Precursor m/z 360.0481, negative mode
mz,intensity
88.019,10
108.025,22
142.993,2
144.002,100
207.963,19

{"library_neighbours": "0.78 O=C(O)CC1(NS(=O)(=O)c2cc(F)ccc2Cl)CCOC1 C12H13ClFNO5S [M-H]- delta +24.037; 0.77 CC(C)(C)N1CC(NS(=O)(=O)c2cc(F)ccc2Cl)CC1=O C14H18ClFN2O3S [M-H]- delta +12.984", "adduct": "[M-H]-", "formula": "C15H17ClFNO4S", "fragments": "144.002 C6H4ClFN-, 108.025 C6H3FN-, 88.019 C6H2N-", "class": "Sulfanilides", "smiles": "CCOC(=O)C1=CCCCC1S(=O)(=O)Nc1ccc(F)cc1Cl", "instrument": "Orbitrap ID-X, MSn scans merged into one pseudo-MS2", "collision_energy": "stepped or merged NCE 15/20/40/60"}
